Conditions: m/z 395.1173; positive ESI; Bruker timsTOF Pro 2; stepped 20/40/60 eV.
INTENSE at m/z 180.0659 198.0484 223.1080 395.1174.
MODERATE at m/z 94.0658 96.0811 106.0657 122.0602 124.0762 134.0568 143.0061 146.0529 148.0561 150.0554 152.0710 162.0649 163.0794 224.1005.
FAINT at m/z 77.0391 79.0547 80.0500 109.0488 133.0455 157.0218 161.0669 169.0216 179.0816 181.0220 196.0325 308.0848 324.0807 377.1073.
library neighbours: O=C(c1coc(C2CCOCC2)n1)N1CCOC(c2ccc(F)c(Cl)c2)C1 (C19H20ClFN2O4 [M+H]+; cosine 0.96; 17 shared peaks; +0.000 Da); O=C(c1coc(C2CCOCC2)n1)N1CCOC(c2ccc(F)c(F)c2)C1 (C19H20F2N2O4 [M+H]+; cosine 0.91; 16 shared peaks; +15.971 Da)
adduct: [M+H]+
candidate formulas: C10H22ClF2N6O4P (+0.9 ppm), C19H20ClFN2O4 (+1.2 ppm), C16H27Cl2F3OS (-2.9 ppm), C11H19ClN8O6 (-4.0 ppm); 184 CHNOPSFCl formulas within 10 ppm
formula: C19H20ClFN2O4
precursor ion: C19H21ClFN2O4+
fragments: 223.1080 C11H15N2O3+, 198.0484 C10H10ClFN+, 180.0659 C9H10NO3+, 152.0710 C8H10NO2+, 150.0554 C8H8NO2+, 148.0561 C9H7FN+, 122.0602 C7H8NO+, 106.0657 C7H8N+
smiles: O=C(c1coc(C2CCOCC2)n1)N1CCOC(c2ccc(F)cc2Cl)C1
